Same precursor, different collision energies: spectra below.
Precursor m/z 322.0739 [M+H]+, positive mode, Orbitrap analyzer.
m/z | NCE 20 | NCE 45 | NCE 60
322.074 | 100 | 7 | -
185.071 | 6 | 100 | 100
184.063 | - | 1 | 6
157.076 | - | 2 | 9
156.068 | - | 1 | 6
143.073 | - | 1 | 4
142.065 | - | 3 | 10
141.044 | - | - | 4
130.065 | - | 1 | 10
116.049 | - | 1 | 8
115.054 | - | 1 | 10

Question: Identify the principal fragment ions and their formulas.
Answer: 142.065 C10H8N+
Question: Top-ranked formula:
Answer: C18H12ClN3O
Question: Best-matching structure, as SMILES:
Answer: c1c(Cl)cccc1-c1nnc(-c2cc(C)nc3ccccc23)o1
